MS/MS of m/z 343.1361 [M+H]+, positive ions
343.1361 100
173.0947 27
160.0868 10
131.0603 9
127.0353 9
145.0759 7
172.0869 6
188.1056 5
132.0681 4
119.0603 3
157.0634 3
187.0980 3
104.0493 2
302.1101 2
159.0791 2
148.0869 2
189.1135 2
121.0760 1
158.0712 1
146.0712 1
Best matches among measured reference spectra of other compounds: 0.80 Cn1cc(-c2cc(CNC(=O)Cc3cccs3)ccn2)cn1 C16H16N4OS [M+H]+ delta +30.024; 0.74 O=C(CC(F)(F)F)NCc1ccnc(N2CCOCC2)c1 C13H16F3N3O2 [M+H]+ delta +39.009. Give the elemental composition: C18H16F2N4O. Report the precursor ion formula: C18H17F2N4O+. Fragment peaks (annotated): 188.1056 C10H12N4+, 173.0947 C10H11N3+, 172.0869 C10H10N3+, 160.0868 C9H10N3+, 132.0681 C8H8N2+, 131.0603 C8H7N2+, 127.0353 C7H5F2+. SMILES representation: Cn1cc(-c2cc(CNC(=O)Cc3ccc(F)cc3F)ccn2)cn1. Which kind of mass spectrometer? Orbitrap ID-X, MSn scans merged into one pseudo-MS2. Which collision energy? NCE 20/40/60 merged.
